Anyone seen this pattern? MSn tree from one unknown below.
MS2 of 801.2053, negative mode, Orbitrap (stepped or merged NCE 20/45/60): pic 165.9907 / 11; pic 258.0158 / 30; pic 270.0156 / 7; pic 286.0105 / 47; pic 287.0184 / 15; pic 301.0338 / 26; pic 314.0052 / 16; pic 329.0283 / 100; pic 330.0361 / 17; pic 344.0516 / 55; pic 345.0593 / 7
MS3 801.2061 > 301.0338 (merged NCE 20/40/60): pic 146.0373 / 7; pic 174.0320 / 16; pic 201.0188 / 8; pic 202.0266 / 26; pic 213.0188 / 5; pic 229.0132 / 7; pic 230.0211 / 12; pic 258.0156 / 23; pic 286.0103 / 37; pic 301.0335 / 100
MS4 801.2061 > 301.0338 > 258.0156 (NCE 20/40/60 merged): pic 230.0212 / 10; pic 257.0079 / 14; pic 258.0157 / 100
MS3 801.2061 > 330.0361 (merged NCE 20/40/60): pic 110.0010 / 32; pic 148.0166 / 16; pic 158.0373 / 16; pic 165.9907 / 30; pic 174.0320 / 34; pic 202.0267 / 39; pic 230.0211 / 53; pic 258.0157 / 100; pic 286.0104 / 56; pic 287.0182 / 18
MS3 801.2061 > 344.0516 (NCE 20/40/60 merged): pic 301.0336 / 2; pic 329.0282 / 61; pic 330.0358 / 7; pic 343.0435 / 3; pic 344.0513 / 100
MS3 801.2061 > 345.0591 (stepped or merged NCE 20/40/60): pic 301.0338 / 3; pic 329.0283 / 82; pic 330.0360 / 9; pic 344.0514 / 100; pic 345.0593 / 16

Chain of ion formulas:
C34H41O22- -(C19H32O15)-> C15H9O7- -(C2H3O)-> C13H6O6-
C34H41O22- -(C18H31O14)-> C16H10O8-
C34H41O22- -(C17H29O14)-> C17H12O8-
C34H41O22- -(C17H28O14)-> C17H13O8-
Ion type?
[M-H]-
Which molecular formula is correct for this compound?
C34H42O22
Best-matching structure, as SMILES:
C1(Oc2c(-c3ccc(O)c(OC)c3)oc3cc(O)c(OC)c(O)c3c2=O)OC(COC2OC(CO)C(O)C(O)C2O)C(O)C(O)C1OC1OCC(O)(CO)C1O
Identity:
3-O-[b-D-Apiofuranosyl-(1-2)-[b-D-glucopyranosyl-(
Which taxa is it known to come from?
Spinacia oleracea
